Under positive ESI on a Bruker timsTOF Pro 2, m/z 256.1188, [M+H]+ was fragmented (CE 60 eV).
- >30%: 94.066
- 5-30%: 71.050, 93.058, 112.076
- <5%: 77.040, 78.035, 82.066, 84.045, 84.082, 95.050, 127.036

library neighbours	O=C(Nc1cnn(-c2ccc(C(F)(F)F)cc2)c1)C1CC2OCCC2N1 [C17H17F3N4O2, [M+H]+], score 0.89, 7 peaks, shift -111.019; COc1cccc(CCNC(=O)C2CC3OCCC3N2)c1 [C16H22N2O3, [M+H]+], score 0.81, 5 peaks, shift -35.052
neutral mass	255.1107
formula	C12H17NO5
fragments	112.076 C6H10NO+, 94.066 C6H8N+, 93.058 C6H7N+, 77.040 C6H5+, 71.050 C4H7O+
groups	carboxylic acid, amide, pyrrolidine
smiles	C1COC(C(=O)N2C(C(=O)O)CC3OCCC32)C1
